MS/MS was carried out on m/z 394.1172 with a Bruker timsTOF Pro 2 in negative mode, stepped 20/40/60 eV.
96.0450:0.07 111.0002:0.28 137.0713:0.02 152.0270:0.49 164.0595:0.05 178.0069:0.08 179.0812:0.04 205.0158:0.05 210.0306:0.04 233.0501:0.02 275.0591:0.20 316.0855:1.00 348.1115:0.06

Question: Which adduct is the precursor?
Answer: [M+HCOO]-
Question: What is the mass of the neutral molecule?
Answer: 349.1193
Question: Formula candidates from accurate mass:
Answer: C17H20ClN3O3 (-0.9 ppm), C16H12FN9 (-2.8 ppm), C14H27Cl2F2NS (-5.5 ppm); 78 CHNOPSFCl formulas within 10 ppm
Question: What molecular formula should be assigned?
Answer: C17H20ClN3O3
Question: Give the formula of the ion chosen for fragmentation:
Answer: C18H21ClN3O5-
Question: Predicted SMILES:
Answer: COCC(NC(=O)Nc1c(C)noc1C1CC1)c1ccc(Cl)cc1
